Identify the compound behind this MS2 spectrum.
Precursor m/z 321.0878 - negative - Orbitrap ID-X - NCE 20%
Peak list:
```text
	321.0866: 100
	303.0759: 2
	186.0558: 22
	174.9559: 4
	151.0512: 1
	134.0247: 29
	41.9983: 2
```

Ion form [M-H]-; neutral M computed as 321.0878 + 1.0073 = 322.0951.
My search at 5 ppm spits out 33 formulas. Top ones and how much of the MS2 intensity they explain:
C18H14N2O4 -0.9 ppm, 93%
C10H18N4O6S +1.2 ppm, 93%
C13H15ClN6O2 +1.8 ppm, 93%
C12H15N6O3P +2.3 ppm, 93%
Coverage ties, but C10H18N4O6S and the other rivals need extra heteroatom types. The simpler C18H14N2O4 is right (-0.9 ppm; RDBE 13).
Assign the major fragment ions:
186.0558 C11H8NO2-, loss of C7H5NO2
134.0247 C7H4NO2-, loss of C11H9NO2
Parts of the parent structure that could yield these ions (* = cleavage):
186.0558 *NC(=O)c1cc2ccccc2cc1O
134.0247 *N=Cc1ccc(O)c(O)c1
Which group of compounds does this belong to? Naphthalenes / Naphthalenecarboxylic acids and derivatives
Identification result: Dynasore (C18H14N2O4) with SMILES O=C(NN=Cc1ccc(O)c(O)c1)c1cc2ccccc2cc1O.
